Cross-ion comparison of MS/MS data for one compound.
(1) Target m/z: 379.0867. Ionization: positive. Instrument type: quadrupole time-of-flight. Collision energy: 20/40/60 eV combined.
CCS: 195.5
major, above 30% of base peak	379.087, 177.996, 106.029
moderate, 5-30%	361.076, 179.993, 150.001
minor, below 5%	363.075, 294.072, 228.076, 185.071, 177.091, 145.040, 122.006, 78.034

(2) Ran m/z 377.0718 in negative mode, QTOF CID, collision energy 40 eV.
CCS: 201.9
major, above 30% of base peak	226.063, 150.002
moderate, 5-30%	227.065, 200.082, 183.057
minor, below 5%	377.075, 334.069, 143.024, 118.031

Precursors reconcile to 378.0794 from 379.0867 as [M+H]+; 378.0791 from 377.0718 as [M-H]-.
1. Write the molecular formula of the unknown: C19H14N4O3S
2. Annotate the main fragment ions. from the [M-H]- precursor, 226.063 C12H8N3O2-; 200.082 C11H10N3O-; 183.057 C11H7N2O-; 150.002 C7H4NOS-
3. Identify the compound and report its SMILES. Cc1cc(=O)[nH]c(-c2cccc(NC(=O)c3csc(-c4ccco4)n3)c2)n1
